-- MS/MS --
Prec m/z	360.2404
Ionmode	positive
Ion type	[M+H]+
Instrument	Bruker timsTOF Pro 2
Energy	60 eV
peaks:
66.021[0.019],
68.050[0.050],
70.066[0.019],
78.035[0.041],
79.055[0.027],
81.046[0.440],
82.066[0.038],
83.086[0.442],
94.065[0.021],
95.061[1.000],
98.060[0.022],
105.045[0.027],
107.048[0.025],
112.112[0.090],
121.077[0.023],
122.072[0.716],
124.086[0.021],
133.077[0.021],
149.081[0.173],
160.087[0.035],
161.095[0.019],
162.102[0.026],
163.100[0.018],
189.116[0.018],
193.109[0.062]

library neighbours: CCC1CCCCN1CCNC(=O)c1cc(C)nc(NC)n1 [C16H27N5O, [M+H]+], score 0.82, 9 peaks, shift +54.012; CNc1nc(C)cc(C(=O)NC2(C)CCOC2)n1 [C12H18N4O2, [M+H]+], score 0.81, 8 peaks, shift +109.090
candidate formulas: C14H32F3N5S (+0.2 ppm), C10H31FN9O2P (+2.5 ppm), C19H29N5O2 (+2.8 ppm), C16H33ClF3N3 (+4.5 ppm); 18 CHNOPSFCl formulas within 10 ppm
formula: C19H29N5O2
fragments: 122.072 C6H8N3+; 95.061 C5H7N2+; 83.086 C6H11+
smiles: CNc1nc(C)cc(C(=O)N2CCOC3(CN(CC4CCCC4)C3)C2)n1
